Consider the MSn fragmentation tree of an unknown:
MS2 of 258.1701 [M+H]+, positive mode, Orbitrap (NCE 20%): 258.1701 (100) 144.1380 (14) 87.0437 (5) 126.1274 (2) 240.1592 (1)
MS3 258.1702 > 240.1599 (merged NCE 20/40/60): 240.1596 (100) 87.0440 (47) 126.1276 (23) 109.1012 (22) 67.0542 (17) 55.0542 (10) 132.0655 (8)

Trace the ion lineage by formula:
C13H24NO4+ -(H2O)-> C13H22NO3+
Question: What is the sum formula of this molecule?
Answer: C13H23NO4
Question: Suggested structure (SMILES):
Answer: CCC1(CO)CCN(C(=O)C2COCCO2)CC1
